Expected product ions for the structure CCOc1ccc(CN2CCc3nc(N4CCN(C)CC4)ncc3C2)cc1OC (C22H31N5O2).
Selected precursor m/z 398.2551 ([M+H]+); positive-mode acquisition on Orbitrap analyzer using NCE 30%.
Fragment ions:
137.060 18 C8H9O2+
148.087 8 C8H10N3+
165.091 42 C10H13O2+
205.145 100 C11H17N4+
398.255 3 C22H32N5O2+
